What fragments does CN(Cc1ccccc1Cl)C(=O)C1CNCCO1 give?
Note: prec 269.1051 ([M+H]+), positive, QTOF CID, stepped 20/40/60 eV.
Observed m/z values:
strong (>30%): 125.0156 269.1056
medium (5-30%): 86.0601 89.0386 90.0459 98.9997 156.0579
Collision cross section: 159.2
